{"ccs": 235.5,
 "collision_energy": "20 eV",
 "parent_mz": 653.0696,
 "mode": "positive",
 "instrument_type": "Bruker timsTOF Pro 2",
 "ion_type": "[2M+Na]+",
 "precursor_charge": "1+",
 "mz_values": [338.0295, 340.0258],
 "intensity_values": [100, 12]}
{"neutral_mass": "315.0399", "formula": "C13H14FNO3S2"}
